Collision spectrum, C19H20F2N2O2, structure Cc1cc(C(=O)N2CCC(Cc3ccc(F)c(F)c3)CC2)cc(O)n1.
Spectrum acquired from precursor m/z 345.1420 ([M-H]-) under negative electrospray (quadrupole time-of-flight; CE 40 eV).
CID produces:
345.1434 100
343.1275 2
317.1472 16
217.0981 14
181.0837 12
179.0680 3
163.0510 4
153.0519 8
135.0566 3
127.0365 17
108.0452 25
107.0378 2
